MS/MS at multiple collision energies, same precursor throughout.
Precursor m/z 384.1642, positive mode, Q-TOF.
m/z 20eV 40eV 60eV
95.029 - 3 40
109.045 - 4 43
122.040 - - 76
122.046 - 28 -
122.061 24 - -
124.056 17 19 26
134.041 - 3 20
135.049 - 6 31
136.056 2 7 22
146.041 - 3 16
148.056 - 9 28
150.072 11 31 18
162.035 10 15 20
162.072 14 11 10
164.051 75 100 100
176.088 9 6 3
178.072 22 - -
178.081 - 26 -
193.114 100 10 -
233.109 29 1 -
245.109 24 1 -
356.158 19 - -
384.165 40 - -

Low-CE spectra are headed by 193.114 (C11H14FN2+); high-CE spectra are headed by 164.051 (C9H7FNO+).
ADDUCT: [M+H]+
FRAGMENTS: 193.114 C11H14FN2+, 164.051 C9H7FNO+, 162.035 C9H5FNO+, 136.056 C8H7FN+, 122.040 C7H5FN+, 109.045 C7H6F+, 95.029 C6H4F+
FORMULA: C20H19F2N5O
SMILES: CC1CN(c2ccccc2F)CCN1C(=O)c1cn(-c2ccc(F)cc2)nn1
